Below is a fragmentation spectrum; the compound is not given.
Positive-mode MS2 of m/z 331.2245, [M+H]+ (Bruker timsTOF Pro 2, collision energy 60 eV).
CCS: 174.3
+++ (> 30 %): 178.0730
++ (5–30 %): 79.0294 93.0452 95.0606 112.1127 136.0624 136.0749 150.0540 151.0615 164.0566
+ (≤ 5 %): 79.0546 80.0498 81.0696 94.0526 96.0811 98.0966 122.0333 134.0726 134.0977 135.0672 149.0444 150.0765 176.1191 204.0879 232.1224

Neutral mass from [M+H]+: 331.2245 - 1.0073 = 330.2172 Da.
18 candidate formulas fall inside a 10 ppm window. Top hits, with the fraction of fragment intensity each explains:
C17H26N6O +1.3 ppm, 100%
C17H34N2S2 +2.7 ppm, 74%
C15H31N4O2P -3.8 ppm, 73%
C12H26F4N6 +5.2 ppm, 58%
C16H30N2O5 +5.3 ppm, 68%
C17H34N2S2 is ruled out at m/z 136.0624, a fragment that C17H26N6O explains as C5H6N5+.
Most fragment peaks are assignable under C17H26N6O, so it is kept (+1.3 ppm, RDBE 8).
What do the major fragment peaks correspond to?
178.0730 C7H8N5O+, loss of C10H19N
164.0566 C6H6N5O+, loss of C11H21N
136.0624 C5H6N5+, loss of C12H21NO
112.1127 C7H14N+, loss of C10H13N5O
79.0546 C6H7+, loss of C11H20N6O
Each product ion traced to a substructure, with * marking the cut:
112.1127 *CN1CCCCCC1
What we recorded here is 6-{3-[(azepan-1-yl)methyl]piperidin-1-yl}-2H,3H-[1,2,4]triazolo[4,3-b]pyridazin-3-one, with formula C17H26N6O and SMILES O=c1[nH]nc2ccc(N3CCCC(CN4CCCCCC4)C3)nn12.
